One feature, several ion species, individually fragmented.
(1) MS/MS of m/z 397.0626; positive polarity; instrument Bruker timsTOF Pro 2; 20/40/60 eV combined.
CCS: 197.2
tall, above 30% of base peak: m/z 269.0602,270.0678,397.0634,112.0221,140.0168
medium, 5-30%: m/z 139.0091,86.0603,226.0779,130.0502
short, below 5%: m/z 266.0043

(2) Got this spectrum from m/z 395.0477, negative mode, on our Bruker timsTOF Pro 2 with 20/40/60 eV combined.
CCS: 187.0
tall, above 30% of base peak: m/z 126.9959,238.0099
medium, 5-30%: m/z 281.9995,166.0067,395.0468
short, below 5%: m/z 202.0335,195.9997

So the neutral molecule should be 396.0553 from 397.0626 as [M+H]+, 396.0550 from 395.0477 as [M-H]-.
What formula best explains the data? C17H17ClN2O5S. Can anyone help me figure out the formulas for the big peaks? from the [M-H]- precursor, 238.0099 C11H9ClNOS-, 126.9959 C6H4ClO-. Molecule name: 4-{2-[(4-chlorophenoxy)methyl]-4-methyl-1,3-thiazole-5-carbonyl}morpholine-3-carboxylic acid. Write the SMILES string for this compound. Cc1nc(COc2ccc(Cl)cc2)sc1C(=O)N1CCOCC1C(=O)O.
